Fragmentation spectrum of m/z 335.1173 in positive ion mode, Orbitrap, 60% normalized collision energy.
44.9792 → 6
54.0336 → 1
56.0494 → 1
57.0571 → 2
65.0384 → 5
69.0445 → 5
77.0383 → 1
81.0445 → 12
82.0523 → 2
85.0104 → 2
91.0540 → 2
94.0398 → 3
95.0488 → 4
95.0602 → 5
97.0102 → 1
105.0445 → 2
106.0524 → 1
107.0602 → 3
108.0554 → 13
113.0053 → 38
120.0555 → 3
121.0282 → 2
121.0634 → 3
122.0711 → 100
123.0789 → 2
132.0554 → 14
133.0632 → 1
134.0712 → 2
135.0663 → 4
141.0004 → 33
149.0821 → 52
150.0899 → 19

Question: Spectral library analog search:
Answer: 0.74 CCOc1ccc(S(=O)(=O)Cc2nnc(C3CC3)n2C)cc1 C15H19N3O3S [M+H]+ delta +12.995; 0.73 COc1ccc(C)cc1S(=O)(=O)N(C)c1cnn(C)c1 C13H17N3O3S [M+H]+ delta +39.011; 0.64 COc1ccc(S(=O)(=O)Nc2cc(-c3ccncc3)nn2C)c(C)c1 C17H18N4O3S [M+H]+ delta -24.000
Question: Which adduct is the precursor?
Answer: [M+H]+
Question: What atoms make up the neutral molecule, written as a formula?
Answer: C15H18N4O3S
Question: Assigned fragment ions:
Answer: 149.0821 C7H9N4+; 122.0711 C6H8N3+; 113.0053 C5H5OS+
Question: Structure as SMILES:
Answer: CCOc1ccccc1S(=O)(=O)NCCn1ccn2nccc12
